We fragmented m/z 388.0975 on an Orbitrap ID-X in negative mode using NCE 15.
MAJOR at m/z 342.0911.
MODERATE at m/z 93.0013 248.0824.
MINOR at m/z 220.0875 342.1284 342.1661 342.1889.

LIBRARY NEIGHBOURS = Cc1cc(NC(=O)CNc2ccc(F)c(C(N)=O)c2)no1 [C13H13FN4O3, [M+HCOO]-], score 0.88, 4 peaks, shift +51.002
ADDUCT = [M+HCOO]-
CANDIDATE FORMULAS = C17H17N3O3S (+0.7 ppm), C15H19F2N3S2 (+1.3 ppm), C8H17F4N3O7 (-2.8 ppm), C12H24Cl2N3O2P (+2.9 ppm); 39 CHNOPSFCl formulas within 5 ppm
FORMULA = C17H17N3O3S
PRECURSOR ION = C18H18N3O5S-
FRAGMENTS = 342.0911 C17H16N3O3S-, 248.0824 C15H10N3O-, 93.0013 C2H5O2S-
SMILES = CS(=O)(=O)CC(=O)NCc1ccc(-n2cnc3ccccc32)cc1
